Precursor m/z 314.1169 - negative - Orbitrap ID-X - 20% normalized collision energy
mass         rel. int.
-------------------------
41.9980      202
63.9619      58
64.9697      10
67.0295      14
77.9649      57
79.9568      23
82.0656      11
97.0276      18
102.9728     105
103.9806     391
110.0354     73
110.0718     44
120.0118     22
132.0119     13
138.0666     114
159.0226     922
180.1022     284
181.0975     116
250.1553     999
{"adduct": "[M-H]-", "formula": "C13H21N3O4S", "smiles": "CC1CCC(O)(c2nc(CS(=O)(=O)NC3CC3)no2)CC1"}
